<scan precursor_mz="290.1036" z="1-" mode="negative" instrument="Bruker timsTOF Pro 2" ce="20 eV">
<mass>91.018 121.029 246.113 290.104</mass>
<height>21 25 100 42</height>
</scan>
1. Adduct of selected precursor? [M-H]-
2. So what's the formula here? C15H17NO5
3. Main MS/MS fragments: 246.113 C14H16NO3-; 121.029 C7H5O2-; 91.018 C6H3O-
4. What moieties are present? carboxylic acid; amide; benzene ring; piperidine
5. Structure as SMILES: O=C(O)CC1CCCCN1C(=O)c1cccc2c1OCO2
6. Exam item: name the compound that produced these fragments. 2-[1-(1,3-dioxaindane-4-carbonyl)piperidin-2-yl]acetic acid
